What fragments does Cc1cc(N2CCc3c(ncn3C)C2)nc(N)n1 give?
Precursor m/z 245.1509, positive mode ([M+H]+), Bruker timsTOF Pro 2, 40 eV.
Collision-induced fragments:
95.0615	2
108.0565	23
109.0771	6
137.0828	100
Collision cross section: 159.9
